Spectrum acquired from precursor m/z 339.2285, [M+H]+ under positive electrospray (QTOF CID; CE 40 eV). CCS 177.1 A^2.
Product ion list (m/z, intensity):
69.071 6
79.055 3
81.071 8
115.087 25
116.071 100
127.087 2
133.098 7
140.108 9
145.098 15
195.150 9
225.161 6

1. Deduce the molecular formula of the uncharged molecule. C18H30N2O4
2. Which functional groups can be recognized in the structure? amide; methoxy
3. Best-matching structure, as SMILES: COCC(=O)N1CCN(C(=O)C2CC(C)C2)CCC12CCOCC2
